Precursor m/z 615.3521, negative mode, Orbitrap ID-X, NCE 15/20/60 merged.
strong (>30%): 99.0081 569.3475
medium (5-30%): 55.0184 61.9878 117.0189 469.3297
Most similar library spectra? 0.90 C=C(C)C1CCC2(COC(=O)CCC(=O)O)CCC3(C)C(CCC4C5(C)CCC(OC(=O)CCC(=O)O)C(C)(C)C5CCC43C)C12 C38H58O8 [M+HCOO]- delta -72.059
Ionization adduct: [M+HCOO]-
Formula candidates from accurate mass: C35H49ClF2N2 (-2.3 ppm), C26H50F3N4O4P (+3.0 ppm), C34H50O7 (-3.1 ppm); 92 CHNOPSFCl formulas within 5 ppm
Formula: C34H50O7
What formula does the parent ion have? C35H51O9-
Fragment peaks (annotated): 569.3475 C34H49O7-, 469.3297 C30H45O4-, 117.0189 C4H5O4-, 99.0081 C4H3O3-, 55.0184 C3H3O-
Neutral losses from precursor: CH2O2 (formic acid from the adduct) to 569.3475
To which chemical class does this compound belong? Prenol lipids / Triterpenoids
Does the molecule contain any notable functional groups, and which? carboxylic acid; ester; ketone
Translate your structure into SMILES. CC1(C(=O)O)CCC2(C)CCC3(C)C(=CC(=O)C4C5(C)CCC(OC(=O)CCC(=O)O)C(C)(C)C5CCC43C)C2C1
Annotated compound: carbenoxolone
